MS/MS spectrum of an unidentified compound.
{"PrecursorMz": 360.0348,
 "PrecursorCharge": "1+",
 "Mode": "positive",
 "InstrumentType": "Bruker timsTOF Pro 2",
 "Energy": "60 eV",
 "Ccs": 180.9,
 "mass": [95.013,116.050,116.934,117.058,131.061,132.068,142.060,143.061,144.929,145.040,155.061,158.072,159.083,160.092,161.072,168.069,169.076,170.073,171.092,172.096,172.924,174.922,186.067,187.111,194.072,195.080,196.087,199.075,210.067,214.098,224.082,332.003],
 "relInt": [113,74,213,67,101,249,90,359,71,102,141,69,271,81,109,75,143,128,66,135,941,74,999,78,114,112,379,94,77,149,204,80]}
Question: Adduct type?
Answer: [M+H]+
Question: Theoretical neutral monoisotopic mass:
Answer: 359.0269
Question: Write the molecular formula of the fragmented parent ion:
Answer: C16H15BrN3O2+
Question: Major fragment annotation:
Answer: 196.087 C12H10N3+; 186.067 C10H8N3O+; 172.924 C5H2BrO2+; 143.061 C9H7N2+; 116.934 C3H2Br+
Question: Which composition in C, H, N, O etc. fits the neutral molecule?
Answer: C16H14BrN3O2
Question: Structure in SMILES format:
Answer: c1(C(=O)Nc2cccc(-c3nccn3CC)c2)ccc(Br)o1
Question: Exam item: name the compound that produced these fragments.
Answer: 5-bromo-N-[3-(1-ethyl-1H-imidazol-2-yl)phenyl]furan-2-carboxamide
